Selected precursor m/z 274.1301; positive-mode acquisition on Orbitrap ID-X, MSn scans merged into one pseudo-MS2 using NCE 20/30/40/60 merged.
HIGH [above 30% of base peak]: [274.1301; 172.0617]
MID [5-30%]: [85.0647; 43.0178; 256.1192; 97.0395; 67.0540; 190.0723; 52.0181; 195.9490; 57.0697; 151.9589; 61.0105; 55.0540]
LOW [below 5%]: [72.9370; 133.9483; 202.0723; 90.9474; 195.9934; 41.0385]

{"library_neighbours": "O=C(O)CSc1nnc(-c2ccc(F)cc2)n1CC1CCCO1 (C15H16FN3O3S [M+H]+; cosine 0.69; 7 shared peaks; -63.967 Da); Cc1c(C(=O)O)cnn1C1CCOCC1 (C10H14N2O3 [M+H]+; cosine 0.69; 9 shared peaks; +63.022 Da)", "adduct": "[M+H]+", "neutral_mass": "273.1226", "candidate_formulas": "C13H15N5O2 (+0.9 ppm), C7H21Cl2N7 (-2.7 ppm), C10H19ClF3N3 (+3.2 ppm), C8H16ClN9 (+4.0 ppm); 8 CHNOPSFCl formulas within 5 ppm", "formula": "C13H15N5O2", "fragments": "256.1192 C13H14N5O+, 190.0723 C8H8N5O+, 172.0617 C8H6N5+, 85.0647 C5H9O+, 67.0540 C5H7+, 57.0697 C4H9+, 52.0181 C3H2N+, 43.0178 C2H3O+", "neutral_losses": "H2O (water) to 256.1192", "diagnostic_ions": "57.0697 = butyl cation", "smiles": "O=C(Nc1cnn(CC2CCCO2)c1)c1cnccn1"}
